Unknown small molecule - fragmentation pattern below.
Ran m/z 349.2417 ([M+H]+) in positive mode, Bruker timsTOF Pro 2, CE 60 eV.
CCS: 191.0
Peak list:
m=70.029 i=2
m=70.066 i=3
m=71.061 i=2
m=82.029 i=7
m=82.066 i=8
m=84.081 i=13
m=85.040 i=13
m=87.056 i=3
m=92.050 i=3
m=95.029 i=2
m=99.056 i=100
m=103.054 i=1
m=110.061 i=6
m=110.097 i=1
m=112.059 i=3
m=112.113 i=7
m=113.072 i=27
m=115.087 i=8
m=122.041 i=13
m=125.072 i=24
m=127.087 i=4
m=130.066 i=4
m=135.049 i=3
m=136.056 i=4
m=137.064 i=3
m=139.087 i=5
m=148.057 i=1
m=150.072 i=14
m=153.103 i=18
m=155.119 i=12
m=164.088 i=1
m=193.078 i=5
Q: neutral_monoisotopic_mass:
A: 348.2325
Q: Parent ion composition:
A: C19H30FN4O+
Q: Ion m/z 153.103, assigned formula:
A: C8H13N2O+
Q: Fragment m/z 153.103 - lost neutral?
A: C11H17FN2
Q: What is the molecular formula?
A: C19H29FN4O
Q: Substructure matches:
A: tertiary amine, aniline nitrogen, urea, benzene ring, piperidine, aryl fluoride
Q: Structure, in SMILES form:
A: CCN(CCNC(=O)N1CCC(Nc2ccccc2F)CC1)C1CC1
